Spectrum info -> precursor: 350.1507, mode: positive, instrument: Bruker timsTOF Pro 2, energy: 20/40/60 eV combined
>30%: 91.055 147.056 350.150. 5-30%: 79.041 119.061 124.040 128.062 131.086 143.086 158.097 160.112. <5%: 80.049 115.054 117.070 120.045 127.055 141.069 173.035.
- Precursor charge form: [M+H]+
- Candidate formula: C20H19N3O3
- Structural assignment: n1ccc(-c2cc(C(=O)N3CCC(CO)(c4ccccc4)C3)no2)cc1
